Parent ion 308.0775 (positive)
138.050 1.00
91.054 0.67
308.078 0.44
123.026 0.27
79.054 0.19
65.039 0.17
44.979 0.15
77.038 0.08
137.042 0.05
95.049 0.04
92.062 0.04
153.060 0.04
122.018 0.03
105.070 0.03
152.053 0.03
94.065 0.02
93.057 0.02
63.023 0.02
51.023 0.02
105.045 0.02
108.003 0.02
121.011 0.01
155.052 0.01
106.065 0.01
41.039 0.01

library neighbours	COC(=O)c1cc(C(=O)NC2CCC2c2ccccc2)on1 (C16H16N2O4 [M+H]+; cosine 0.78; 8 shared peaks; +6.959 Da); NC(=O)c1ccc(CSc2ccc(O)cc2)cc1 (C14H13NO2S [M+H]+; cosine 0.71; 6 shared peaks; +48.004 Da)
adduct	[M+H]+
candidate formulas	C15H17NO2S2 (+0.5 ppm), C9H10N9O2P (+2.3 ppm), C8H15F2NO9 (-4.1 ppm); 31 CHNOPSFCl formulas within 5 ppm
formula	C15H17NO2S2
fragments	153.060 C8H11NS+; 137.042 C8H9S+; 123.026 C7H7S+; 92.062 C7H8+; 91.054 C7H7+; 79.054 C6H7+; 77.038 C6H5+; 44.979 CHS+
diagnostic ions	77.038 = phenyl
groups	sulfonamide; benzene ring
smiles	c1cc(C)ccc1S(=O)(=O)N=S(C)c1ccc(C)cc1
instrument	Orbitrap ID-X, MSn scans merged into one pseudo-MS2
collision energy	stepped or merged NCE 20/30/40/60
